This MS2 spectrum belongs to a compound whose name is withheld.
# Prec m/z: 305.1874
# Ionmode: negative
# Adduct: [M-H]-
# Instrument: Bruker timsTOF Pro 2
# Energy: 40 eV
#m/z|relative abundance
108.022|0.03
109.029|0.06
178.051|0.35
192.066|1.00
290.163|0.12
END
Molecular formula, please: C17H26N2O3. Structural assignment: COc1cccc(C(=O)NC(C)CN2CCCC(C)C2)c1O. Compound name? 2-hydroxy-3-methoxy-N-[1-(3-methylpiperidin-1-yl)propan-2-yl]benzamide.
